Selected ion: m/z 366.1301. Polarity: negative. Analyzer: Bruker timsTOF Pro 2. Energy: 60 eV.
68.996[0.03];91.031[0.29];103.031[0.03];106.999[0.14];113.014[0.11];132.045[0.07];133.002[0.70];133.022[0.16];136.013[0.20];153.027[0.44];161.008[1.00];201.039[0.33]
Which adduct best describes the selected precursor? [M-H]-
Theoretical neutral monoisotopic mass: 367.1368
Give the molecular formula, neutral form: C15H16F3N7O
Annotated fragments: 201.039 C7H4F3N4-
Which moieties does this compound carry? amide, pyrazole, pyrimidine, trifluoromethyl
Proposed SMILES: Cc1cc(C(=O)NCCCc2cnn(C)c2)n2nc(C(F)(F)F)nc2n1
